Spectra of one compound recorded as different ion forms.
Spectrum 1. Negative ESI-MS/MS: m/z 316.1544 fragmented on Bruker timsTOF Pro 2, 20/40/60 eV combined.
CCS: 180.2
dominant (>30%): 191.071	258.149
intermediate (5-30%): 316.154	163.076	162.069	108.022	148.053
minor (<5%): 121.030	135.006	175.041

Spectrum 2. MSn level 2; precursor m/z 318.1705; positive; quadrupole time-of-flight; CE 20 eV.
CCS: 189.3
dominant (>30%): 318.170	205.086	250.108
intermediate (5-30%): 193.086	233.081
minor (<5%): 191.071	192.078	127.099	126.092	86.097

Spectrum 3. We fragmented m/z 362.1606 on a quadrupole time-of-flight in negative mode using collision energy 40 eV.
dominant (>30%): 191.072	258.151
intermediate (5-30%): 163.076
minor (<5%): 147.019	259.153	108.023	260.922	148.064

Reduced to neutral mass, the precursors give 317.1617 from 316.1544 as [M-H]-, 317.1632 from 318.1705 as [M+H]+, 317.1624 from 362.1606 as [M+HCOO]-.
{"formula": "C18H23NO4", "fragments": "from the [M+H]+ precursor, 250.108 C13H16NO4+, 233.081 C13H13O4+, 205.086 C12H13O3+, 193.086 C11H13O3+, 191.071 C11H11O3+", "name": "N-cyclopentyl-2-[(4,4-dimethyl-2-oxo-3,4-dihydro-2H-1-benzopyran-6-yl)oxy]acetamide", "smiles": "c12ccc(OCC(=O)NC3CCCC3)cc1C(C)(C)CC(=O)O2"}
